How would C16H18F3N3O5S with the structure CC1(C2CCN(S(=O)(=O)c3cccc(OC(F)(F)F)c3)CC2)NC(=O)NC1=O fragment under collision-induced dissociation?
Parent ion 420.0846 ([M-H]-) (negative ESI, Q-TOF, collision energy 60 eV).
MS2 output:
<84.9911, 100> = CF3O-; <90.0349, 18> = C6H4N-; <111.0198, 19> = C4H3N2O2-; <112.0270, 60>
<113.0352, 6> = C4H5N2O2-; <153.9969, 9> = C6H4NO2S-; <156.0118, 2>; <161.0217, 4> = C7H4F3O-
<174.0036, 3>; <177.0167, 3>; <187.0502, 3>; <188.0600, 3>
<194.0933, 11> = C9H12N3O2-; <224.9840, 62> = C7H4F3O3S-; <239.9957, 42> = C7H5F3NO3S-
